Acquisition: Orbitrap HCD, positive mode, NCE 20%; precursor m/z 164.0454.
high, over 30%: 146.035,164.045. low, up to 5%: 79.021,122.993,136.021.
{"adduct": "[M+H]+", "formula": "C7H5N3O2", "precursor_ion": "C7H6N3O2+", "neutral_losses": "H2O (water) to 146.035", "smiles": "O=C(O)c1cnn2cccnc12"}
